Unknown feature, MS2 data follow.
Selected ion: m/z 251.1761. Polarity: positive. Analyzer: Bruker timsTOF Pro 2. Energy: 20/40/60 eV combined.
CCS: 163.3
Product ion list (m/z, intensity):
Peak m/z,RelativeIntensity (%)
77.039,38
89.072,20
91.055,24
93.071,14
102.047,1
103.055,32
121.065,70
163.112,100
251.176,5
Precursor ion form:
[M+H]+
Identify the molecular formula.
C14H22N2O2
2D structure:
N(C(=O)NCC)C(C)c1cccc(OC(C)C)c1
